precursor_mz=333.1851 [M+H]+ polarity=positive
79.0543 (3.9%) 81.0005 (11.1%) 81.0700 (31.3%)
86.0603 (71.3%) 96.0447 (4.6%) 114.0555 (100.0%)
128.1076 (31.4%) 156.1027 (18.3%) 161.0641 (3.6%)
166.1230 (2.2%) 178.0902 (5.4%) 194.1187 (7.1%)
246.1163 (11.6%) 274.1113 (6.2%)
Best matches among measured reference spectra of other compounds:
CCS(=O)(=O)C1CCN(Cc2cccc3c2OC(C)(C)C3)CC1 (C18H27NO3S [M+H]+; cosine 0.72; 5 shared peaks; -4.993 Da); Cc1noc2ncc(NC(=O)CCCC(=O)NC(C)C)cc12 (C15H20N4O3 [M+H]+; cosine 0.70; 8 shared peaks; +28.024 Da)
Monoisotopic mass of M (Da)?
332.1770
Deduce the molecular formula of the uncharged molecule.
C15H28N2O4S
Q: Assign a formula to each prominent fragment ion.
128.1076 C7H14NO+; 114.0555 C5H8NO2+; 86.0603 C4H8NO+
Enter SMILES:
CC(C)NC(=O)CCCC(=O)NC1CCCC(S(C)(=O)=O)C1
So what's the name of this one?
N'-(3-methanesulfonylcyclohexyl)-N-(propan-2-yl)pentanediamide
Which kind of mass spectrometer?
Bruker timsTOF Pro 2
Which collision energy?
40 eV
CCS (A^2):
179.0
